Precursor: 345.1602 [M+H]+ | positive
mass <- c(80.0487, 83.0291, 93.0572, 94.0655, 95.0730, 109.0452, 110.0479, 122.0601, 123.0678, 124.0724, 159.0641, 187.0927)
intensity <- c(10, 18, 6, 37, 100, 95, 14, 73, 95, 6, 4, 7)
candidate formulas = C19H21FN2O3 (-2.0 ppm), C16H31Cl2FS (+6.3 ppm), C15H25FN4S2 (+7.1 ppm); 62 CHNOPSFCl formulas within 10 ppm
formula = C19H21FN2O3
precursor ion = C19H22FN2O3+
fragments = 123.0678 C7H9NO+; 109.0452 C7H6F+; 95.0730 C6H9N+
smiles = CCC(=O)NCC(=O)Nc1ccc(OCc2cccc(F)c2)cc1C
name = N-[({4-[(3-fluorophenyl)methoxy]-2-methylphenyl}carbamoyl)methyl]propanamide
instrument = Bruker timsTOF Pro 2
collision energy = 60 eV
ccs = 267.5
